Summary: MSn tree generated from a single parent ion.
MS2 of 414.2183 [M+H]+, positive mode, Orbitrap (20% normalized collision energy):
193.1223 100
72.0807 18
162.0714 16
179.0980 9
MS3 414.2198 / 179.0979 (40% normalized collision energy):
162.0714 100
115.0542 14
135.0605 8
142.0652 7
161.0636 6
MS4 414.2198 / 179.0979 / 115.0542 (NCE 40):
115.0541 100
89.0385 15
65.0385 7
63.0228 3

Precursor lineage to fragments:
C23H29FN3O3+, minus C13H17NO3 gives C10H12FN2+, minus CH5FN2 gives C9H7+
Formula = C23H28FN3O3
Name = 1-[1-(3,4-dimethoxyphenyl)-2-methylpropyl]-3-[2-(5-fluoro-1H-indol-3-yl)ethyl]urea
Smiles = COc1ccc(C(NC(=O)NCCc2c[nH]c3ccc(F)cc23)C(C)C)cc1OC
